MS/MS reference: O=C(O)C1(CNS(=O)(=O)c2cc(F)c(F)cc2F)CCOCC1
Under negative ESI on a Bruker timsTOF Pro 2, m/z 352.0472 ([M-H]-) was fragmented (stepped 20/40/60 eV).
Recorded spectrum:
77.966 19
111.005 3
131.011 3
146.022 4
189.978 14
209.984 100
352.047 34
Collision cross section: 169.3
